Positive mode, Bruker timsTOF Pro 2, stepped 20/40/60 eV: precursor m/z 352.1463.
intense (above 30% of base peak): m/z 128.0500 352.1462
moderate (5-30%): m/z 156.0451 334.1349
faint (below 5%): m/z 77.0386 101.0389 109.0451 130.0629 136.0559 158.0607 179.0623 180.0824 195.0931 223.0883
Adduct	[M+H]+
Formula	C20H18FN3O2
Precursor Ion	C20H19FN3O2+
Smiles	O=C(Nc1cc(F)cc(N2CCOCC2)c1)c1ccc2ccccc2n1
